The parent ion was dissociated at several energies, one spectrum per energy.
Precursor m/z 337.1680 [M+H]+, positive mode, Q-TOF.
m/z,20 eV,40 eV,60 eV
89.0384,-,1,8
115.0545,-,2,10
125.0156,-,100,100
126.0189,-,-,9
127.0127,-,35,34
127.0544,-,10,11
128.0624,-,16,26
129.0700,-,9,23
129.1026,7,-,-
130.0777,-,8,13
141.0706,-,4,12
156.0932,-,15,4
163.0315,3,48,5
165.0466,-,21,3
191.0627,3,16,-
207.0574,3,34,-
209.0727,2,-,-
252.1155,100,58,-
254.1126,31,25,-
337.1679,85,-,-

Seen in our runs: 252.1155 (C14H19ClNO+) tops the low-energy scan, 125.0156 (C7H6Cl+) tops the high-energy scan.
MS2 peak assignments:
252.1155 C14H19ClNO+, 207.0574 C12H12ClO+, 191.0627 C12H12Cl+, 165.0466 C10H10Cl+, 163.0315 C10H8Cl+, 156.0932 C12H12+, 141.0706 C11H9+, 130.0777 C10H10+
Identify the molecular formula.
C18H25ClN2O2
Deduced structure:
CC(NCC1(c2cccc(Cl)c2)CCOCC1)C(=O)NC1CC1
